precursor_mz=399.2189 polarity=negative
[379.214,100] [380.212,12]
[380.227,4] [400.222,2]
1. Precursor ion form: [M-H]-
2. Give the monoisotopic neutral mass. 400.2275
3. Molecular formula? C22H29FN4O2
4. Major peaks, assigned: 379.214 C22H27N4O2-
5. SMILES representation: c1(C(C)C(=O)NCC2CC(=O)N(C(C)(C)C)C2c2cnn(C)c2)ccccc1F
6. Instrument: Bruker timsTOF Pro 2
7. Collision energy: 20 eV
8. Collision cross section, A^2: 195.6
